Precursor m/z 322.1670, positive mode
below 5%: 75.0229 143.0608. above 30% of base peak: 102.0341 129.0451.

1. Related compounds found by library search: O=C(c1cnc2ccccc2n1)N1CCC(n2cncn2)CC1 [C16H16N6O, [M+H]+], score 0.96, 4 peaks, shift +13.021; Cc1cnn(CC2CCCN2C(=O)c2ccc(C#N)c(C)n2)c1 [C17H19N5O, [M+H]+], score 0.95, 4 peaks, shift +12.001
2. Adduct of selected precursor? [M+H]+
3. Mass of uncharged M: 321.1590
4. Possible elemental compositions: C18H19N5O (+2.4 ppm), C14H24FNO6 (+3.0 ppm), C10H23F4N5S (-4.1 ppm), C15H29ClNO2P (-8.5 ppm); 26 CHNOPSFCl formulas within 10 ppm
5. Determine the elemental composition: C18H19N5O
6. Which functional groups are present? amide, benzene ring, pyrrolidine, pyrazole
7. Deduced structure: Cc1cnn(CC2CCCN2C(=O)c2cnc3ccccc3n2)c1
8. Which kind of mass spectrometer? Bruker timsTOF Pro 2
9. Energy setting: 60 eV
10. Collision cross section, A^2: 179.7
